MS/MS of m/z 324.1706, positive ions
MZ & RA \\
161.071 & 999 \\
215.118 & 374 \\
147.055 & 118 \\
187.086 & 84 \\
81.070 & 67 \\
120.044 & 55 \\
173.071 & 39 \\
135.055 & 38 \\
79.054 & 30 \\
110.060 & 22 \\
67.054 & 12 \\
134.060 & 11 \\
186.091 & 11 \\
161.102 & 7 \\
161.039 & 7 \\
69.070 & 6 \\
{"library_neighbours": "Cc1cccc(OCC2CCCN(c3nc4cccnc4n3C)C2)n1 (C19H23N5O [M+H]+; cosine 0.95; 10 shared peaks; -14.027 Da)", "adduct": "[M+H]+", "candidate_formulas": "C19H21N3O2 (-0.2 ppm), C10H23FN7O2P (-0.5 ppm), C9H19F2N9O2 (+1.1 ppm), C12H18FN9O (+4.6 ppm); 14 CHNOPSFCl formulas within 5 ppm", "formula": "C19H21N3O2", "smiles": "Cc1cc(OCC2CCCN(c3nc4ccccc4o3)C2)ccn1", "name": "2-(3-{[(2-methylpyridin-4-yl)oxy]methyl}piperidin-1-yl)-1,3-benzoxazole", "instrument": "Orbitrap ID-X", "collision_energy": "NCE 60%"}
